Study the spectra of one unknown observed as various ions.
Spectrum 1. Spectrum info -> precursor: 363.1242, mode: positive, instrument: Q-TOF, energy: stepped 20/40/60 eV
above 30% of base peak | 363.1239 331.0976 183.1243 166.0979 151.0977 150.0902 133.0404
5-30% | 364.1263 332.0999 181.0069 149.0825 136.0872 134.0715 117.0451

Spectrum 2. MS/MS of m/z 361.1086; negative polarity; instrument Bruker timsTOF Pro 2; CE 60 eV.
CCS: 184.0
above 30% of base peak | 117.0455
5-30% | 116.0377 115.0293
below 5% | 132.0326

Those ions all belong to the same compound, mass 362.1169 from 363.1242 as [M+H]+; 362.1159 from 361.1086 as [M-H]-.
FORMULA	C15H18N6O3S
FRAGMENTS	from the [M-H]- precursor, 117.0455 C7H5N2-; 116.0377 C7H4N2-; 115.0293 C7H3N2-
SMILES	COCc1nc2n(n1)CCCC2NS(=O)(=O)c1c[nH]c2ncccc12
